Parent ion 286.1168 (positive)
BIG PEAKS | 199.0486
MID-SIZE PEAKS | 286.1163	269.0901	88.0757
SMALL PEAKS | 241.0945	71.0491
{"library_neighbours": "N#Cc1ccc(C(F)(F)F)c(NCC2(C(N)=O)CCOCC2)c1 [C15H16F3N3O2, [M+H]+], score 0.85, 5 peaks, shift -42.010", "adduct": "[M+H]+", "candidate_formulas": "C8H12FN9O2 (-1.0 ppm), C10H15F4N3O2 (-1.8 ppm), C13H14F3N3O (+2.2 ppm); 29 CHNOPSFCl formulas within 10 ppm", "formula": "C13H14F3N3O", "neutral_losses": "H3N (ammonia) to 269.0901", "groups": "amide, aniline nitrogen, nitrile, benzene ring, trifluoromethyl", "smiles": "CC(C)(CNc1ccc(C#N)c(C(F)(F)F)c1)C(N)=O", "instrument": "Bruker timsTOF Pro 2", "collision_energy": "20 eV", "ccs": "167.8"}
